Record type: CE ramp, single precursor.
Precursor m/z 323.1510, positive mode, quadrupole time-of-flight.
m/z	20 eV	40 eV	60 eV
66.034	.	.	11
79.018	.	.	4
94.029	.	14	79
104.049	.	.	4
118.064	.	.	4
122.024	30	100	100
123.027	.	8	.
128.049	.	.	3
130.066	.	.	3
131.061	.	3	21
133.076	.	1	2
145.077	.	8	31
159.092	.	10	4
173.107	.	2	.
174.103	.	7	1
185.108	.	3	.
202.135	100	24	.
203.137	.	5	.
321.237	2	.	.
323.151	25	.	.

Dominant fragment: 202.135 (C12H16N3+) at low energy, 122.024 (C6H4NO2+) at high energy.
adduct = [M+H]+
fragments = 202.135 C12H16N3+, 145.077 C9H9N2+, 131.061 C8H7N2+, 122.024 C6H4NO2+, 94.029 C5H4NO+, 66.034 C4H4N+
formula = C18H18N4O2
smiles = N#Cc1ccccc1N1CCCN(C(=O)c2ccc(O)nc2)CC1
name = 2-[4-(6-hydroxypyridine-3-carbonyl)-1,4-diazepan-1-yl]benzonitrile
